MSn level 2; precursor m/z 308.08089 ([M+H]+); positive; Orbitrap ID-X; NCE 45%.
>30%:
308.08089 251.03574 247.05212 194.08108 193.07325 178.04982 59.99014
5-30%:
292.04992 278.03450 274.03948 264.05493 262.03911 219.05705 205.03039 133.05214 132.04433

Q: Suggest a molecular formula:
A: C12H13N5O3S
Q: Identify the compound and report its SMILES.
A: COc1cc(-c2nnc3sc(N)nn23)cc(OC)c1OC
